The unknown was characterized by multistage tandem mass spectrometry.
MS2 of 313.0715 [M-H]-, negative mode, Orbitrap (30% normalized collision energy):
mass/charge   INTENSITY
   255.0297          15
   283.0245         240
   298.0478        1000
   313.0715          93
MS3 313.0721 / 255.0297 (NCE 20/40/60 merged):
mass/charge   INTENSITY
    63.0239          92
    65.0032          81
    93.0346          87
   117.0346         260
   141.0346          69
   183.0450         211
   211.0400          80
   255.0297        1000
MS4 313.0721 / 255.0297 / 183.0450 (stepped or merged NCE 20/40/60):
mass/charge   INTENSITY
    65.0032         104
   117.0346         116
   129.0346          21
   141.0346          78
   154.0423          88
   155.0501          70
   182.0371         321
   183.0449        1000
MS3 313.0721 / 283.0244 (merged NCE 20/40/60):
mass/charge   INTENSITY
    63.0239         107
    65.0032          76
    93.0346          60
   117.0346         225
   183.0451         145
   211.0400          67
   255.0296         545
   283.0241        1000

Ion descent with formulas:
C17H13O6-, minus C3H6O gives C14H7O5-
C17H13O6-, minus C2H6 gives C15H7O6-
1. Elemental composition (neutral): C17H14O6
2. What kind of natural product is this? Shikimates and Phenylpropanoids; Flavonoids; Flavonols
3. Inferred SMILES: COc1cc(O)c2c(=O)c(OC)c(-c3ccc(O)cc3)oc2c1
4. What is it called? Kumatakenin
